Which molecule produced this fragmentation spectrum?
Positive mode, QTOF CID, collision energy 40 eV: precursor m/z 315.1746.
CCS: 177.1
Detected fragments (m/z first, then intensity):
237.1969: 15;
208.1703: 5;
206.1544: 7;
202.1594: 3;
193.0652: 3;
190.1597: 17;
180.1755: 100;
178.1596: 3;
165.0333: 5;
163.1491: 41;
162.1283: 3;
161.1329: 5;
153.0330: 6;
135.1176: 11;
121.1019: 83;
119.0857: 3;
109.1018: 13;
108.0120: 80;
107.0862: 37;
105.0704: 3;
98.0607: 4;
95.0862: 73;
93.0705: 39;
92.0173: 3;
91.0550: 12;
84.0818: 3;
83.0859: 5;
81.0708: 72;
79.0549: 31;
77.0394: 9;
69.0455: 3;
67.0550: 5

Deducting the [M+H]+ adduct from the precursor gives 315.1746 - 1.0073 = 314.1673 Da.
Formula: C15H26N2O3S, +2.9 ppm, RDBE 4 (one of 32 candidates at 10 ppm).
Interpretation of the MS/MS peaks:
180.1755 C12H22N+, loss of C3H5NO3S
121.1019 C9H13+, loss of C6H14N2O3S
108.0120 C2H6NO2S+, loss of C13H21NO
95.0862 C7H11+, loss of C8H16N2O3S
81.0708 C6H9+, loss of C9H18N2O3S
Each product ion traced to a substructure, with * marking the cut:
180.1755 *N1CCCC1CC1CC2CCC1C2
121.1019 *C(*)CC1CC2CCC1C2
108.0120 *CNS(C)(=O)=O
95.0862 *C1CC2CCC1C2
The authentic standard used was N-{2-[2-({bicyclo[2.2.1]heptan-2-yl}methyl)pyrrolidin-1-yl]-2-oxoethyl}methanesulfonamide, C15H26N2O3S, SMILES CS(=O)(=O)NCC(=O)N1CCCC1CC1CC2CCC1C2.
